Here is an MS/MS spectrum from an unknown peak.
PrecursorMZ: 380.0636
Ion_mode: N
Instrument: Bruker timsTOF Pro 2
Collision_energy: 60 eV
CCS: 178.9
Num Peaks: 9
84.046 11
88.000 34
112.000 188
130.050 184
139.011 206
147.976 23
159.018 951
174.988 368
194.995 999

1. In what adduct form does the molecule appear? [M-H]-
2. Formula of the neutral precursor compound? C14H15ClF3N3O4
3. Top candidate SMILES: O=C(O)C1CN(C(=O)CCNc2ncc(C(F)(F)F)cc2Cl)CCO1
